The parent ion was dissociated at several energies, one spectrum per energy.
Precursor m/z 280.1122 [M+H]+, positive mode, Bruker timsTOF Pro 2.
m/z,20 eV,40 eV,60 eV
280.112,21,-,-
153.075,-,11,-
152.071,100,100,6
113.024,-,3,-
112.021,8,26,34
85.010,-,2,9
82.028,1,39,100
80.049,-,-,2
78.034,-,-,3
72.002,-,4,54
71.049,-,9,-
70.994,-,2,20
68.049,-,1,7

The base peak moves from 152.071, C8H10NO2+, at the lowest energy to 82.028, C4H4NO+, at the highest.
Q: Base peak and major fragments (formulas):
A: 152.071 C8H10NO2+, 112.021 C5H6NS+, 82.028 C4H4NO+
Q: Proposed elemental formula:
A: C13H17N3O2S
Q: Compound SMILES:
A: Cc1csc(CNC(=O)c2c(C)noc2C(C)C)n1
